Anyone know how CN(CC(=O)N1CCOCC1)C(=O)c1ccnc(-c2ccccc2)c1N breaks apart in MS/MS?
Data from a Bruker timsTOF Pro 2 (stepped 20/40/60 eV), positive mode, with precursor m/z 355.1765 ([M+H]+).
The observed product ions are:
**DOMINANT** 355.181 [C19H23N4O3+]
**INTERMEDIATE** 142.065; 154.066 [C11H8N+]; 168.070 [C11H8N2+]; 169.077 [C11H9N2+]; 197.071 [C12H9N2O+]
**MINOR** 88.076 [C4H10NO+]; 115.055; 161.096; 240.114 [C14H14N3O+]; 243.120
